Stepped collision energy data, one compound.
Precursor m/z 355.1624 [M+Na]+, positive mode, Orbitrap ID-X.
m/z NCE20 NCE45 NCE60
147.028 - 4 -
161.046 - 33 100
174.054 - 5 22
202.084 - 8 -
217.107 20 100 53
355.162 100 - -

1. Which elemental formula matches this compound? C18H24N2O4
2. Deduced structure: Cc1c(OCC(=O)NCc2ccco2)c(=O)ccn1CCC(C)C
